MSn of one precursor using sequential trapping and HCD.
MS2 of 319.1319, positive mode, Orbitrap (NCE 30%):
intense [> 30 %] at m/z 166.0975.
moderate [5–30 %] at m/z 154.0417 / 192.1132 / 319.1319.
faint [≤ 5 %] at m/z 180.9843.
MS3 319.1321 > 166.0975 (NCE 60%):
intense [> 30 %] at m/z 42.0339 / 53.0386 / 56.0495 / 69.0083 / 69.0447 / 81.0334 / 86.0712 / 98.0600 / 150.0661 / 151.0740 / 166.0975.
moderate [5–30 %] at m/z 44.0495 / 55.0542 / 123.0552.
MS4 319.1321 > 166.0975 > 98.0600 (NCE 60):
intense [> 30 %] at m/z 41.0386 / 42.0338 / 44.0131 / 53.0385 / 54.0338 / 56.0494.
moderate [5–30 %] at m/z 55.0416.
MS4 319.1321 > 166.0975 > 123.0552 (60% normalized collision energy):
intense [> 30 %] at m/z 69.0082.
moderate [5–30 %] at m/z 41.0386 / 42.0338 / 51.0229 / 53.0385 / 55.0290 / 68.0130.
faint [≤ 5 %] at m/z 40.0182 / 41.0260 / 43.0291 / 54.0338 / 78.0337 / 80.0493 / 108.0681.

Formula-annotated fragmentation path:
C16H20ClN4O+ -(C8H8ClN)-> C8H12N3O+ -(C2H5N)-> C6H7N2O+
ADDUCT	[M+H]+
FORMULA	C16H19ClN4O
SMILES	CCc1cc(=O)nc(N2CCN(c3ccccc3Cl)CC2)[nH]1
